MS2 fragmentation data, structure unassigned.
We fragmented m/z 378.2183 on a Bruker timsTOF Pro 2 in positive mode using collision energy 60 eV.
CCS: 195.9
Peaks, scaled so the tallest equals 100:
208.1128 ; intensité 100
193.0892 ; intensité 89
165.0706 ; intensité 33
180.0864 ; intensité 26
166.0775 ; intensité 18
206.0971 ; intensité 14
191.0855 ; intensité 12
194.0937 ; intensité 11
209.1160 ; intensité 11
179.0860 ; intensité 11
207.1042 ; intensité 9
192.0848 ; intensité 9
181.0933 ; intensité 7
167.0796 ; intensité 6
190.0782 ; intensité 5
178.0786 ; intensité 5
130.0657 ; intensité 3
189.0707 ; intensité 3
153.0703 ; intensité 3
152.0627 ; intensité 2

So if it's [M+H]+, the molecule itself is 378.2183 - 1.0073 = 377.2110 Da.
formula_candidates=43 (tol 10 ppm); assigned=C23H27N3O2; error=+1.8 ppm; rdbe=12
Observed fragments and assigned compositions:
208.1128 C15H14N+, loss of C8H14N2O2
207.1042 C15H13N+, loss of C8H15N2O2
206.0971 C15H12N+, loss of C8H16N2O2
193.0892 C14H11N+, loss of C9H17N2O2
191.0855 C15H11+, loss of C8H17N3O2
190.0782 C15H10+, loss of C8H18N3O2
179.0860 C14H11+, loss of C9H17N3O2
166.0775 C13H10+, loss of C10H18N3O2
165.0706 C13H9+, loss of C10H19N3O2
Annotation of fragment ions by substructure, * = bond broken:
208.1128 *CN1CCc2c(-c3ccccc3)cccc21
207.1042 *CN1CCc2c(-c3ccccc3)cccc21
206.0971 *CN1CCc2c(-c3ccccc3)cccc21
193.0892 *N1CCc2c(-c3ccccc3)cccc21
Our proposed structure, CC(=O)NC1CCCN(C(=O)CN2CCc3c(-c4ccccc4)cccc32)C1, matches the formula C23H27N3O2.
